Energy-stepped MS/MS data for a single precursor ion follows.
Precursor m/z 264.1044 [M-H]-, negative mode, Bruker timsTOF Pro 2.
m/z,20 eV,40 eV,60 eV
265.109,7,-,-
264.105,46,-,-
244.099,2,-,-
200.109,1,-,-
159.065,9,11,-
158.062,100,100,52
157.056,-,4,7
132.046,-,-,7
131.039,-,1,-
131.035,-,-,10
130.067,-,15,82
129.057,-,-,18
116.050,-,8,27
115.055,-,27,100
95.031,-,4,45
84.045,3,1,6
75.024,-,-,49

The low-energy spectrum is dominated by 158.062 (C10H8NO-), the high-energy spectrum by 115.055 (C9H7-).
- Suggest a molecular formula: C14H16FNO3
- Deduced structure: Fc1ccccc1C1(C(=O)NCCCC(=O)O)CC1
